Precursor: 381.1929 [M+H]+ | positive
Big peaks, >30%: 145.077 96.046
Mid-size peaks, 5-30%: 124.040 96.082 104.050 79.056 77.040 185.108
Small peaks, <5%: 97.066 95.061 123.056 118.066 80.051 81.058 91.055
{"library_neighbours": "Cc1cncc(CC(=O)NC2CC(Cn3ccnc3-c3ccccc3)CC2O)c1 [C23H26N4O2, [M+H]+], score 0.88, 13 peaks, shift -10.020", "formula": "C21H24N4O3", "fragments": "145.077 C9H9N2+; 124.040 C6H6NO2+; 104.050 C7H6N+; 96.082 C6H10N+; 96.046 C5H6NO+", "diagnostic_ions": "77.040 = phenyl", "rdbe": "12", "groups": "amide; alcohol; benzene ring; imidazole", "smiles": "O=C(CCc1ccon1)NC1CC(Cn2ccnc2-c2ccccc2)CC1O", "instrument": "Bruker timsTOF Pro 2", "collision_energy": "60 eV", "ccs": "186.1"}
